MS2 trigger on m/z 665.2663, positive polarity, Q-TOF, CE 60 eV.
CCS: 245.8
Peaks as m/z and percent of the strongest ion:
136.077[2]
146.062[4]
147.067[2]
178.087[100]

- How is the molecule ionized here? [2M+H]+
- Give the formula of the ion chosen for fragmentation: C36H43Cl2N4O4+
- Main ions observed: 178.087 C10H12NO2+, 146.062 C9H8NO+
- Ion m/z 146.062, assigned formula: C9H8NO+
- Elemental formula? C18H21ClN2O2
- RDBE: 9
- What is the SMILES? COc1ccc(CNCc2ccc(C)c(Cl)c2)cc1NC(C)=O
